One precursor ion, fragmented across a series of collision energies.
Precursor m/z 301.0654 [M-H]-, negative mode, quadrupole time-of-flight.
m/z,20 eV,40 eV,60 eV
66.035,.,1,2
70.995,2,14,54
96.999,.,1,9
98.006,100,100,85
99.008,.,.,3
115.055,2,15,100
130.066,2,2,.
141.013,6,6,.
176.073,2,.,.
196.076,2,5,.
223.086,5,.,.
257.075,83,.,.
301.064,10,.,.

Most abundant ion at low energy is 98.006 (C4H4NS-); at high energy it is 115.055 (C9H7-).
fragments	257.075 C14H13N2OS-; 115.055 C9H7-; 98.006 C4H4NS-
formula	C15H14N2O3S
smiles	O=C(Cc1cncs1)NC1CC(C(=O)O)c2ccccc21
name	3-[2-(1,3-thiazol-5-yl)acetamido]-2,3-dihydro-1H-indene-1-carboxylic acid
